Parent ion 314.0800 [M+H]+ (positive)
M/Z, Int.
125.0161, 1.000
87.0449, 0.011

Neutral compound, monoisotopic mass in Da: 313.0717. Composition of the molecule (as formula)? C14H16ClNO5. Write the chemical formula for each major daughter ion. 125.0161 C7H6Cl+. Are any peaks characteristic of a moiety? 125.0161 = chlorobenzyl. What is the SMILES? O=C(O)CN(Cc1ccc(Cl)cc1)C(=O)C1COCCO1. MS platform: Bruker timsTOF Pro 2. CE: 20 eV. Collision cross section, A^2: 168.4.
